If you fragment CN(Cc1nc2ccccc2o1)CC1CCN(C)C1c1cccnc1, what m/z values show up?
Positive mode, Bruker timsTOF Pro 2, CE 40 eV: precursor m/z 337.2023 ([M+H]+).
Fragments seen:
S over 30%: 132.045 [C8H6NO+]. M 5 to 30%: 130.066 [C9H8N+] 173.108 [C11H13N2+] 175.087 [C10H11N2O+]. W up to 5%: 104.050 [C7H6N+] 117.058 [C8H7N+] 132.082 [C9H10N+].
Ion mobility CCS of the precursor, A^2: 178.8
